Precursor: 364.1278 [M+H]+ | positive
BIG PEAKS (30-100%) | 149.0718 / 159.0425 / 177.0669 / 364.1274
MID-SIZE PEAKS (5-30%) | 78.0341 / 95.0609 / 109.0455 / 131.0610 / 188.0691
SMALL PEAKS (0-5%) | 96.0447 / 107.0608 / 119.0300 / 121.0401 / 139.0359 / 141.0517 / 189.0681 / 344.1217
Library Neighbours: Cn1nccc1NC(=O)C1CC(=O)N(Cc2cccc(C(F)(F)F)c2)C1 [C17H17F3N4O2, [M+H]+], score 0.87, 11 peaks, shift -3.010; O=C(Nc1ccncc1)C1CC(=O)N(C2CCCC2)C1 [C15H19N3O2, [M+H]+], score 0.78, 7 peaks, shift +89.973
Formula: C18H16F3N3O2
Fragments: 177.0669 C9H9N2O2+, 159.0425 C8H6F3+, 95.0609 C5H7N2+
Groups: amide, lactam, benzene ring, pyridine, trifluoromethyl
Name: 5-oxo-N-(pyridin-2-yl)-1-{[3-(trifluoromethyl)phenyl]methyl}pyrrolidine-3-carboxamide
Smiles: O=C(Nc1ccccn1)C1CC(=O)N(Cc2cccc(C(F)(F)F)c2)C1
Instrument: Bruker timsTOF Pro 2
Collision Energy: 20/40/60 eV combined
Ccs: 174.6
